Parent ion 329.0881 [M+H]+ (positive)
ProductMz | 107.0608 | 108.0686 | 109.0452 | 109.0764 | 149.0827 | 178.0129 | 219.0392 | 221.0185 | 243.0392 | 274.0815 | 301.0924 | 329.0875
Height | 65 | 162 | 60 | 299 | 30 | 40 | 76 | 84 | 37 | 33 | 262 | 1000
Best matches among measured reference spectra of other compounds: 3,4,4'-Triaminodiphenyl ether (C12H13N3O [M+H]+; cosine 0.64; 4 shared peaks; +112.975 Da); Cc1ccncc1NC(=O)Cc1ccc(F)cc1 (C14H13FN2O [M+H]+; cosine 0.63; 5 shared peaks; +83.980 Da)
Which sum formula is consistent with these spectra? C16H13FN4OS
Note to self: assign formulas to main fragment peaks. 301.0924 C15H14FN4S+, 109.0764 C6H9N2+, 108.0686 C6H8N2+
Predicted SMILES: Cc1cc(C(=O)Nc2nc(-c3cccc(F)c3)cs2)nc(C)n1
Which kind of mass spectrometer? Bruker timsTOF Pro 2
Collision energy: stepped 20/40/60 eV
CCS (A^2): 184.2
